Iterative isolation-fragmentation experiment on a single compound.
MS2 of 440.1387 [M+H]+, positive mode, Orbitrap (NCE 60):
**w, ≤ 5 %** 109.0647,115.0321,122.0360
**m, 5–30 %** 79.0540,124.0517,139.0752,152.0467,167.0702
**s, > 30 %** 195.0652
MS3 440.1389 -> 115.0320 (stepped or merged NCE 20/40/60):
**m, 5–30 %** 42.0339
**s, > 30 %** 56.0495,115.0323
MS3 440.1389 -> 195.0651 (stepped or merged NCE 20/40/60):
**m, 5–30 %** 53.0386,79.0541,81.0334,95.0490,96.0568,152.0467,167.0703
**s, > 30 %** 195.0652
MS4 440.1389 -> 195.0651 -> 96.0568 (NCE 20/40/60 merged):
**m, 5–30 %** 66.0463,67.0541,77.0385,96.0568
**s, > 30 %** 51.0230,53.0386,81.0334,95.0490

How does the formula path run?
C21H22N5O4S+ -(C11H11N5S)-> C10H11O4+
Formula: C21H21N5O4S
Smiles: CCc1nnc2sc(-c3ccc(NC(=O)c4cc(OC)c(OC)c(OC)c4)cc3)nn12
